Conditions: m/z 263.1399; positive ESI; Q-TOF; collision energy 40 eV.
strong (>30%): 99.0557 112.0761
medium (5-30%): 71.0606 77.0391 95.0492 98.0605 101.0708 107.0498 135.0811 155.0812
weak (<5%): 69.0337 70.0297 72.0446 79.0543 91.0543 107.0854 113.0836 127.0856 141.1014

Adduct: [M+H]+
Formula: C14H18N2O3
Fragments: 155.0812 C7H11N2O2+; 135.0811 C9H11O+; 112.0761 C6H10NO+; 107.0498 C7H7O+; 101.0708 C4H9N2O+; 99.0557 C4H7N2O+; 98.0605 C5H8NO+; 77.0391 C6H5+
Smiles: CCC(Oc1ccccc1)C(=O)N1CCNC(=O)C1
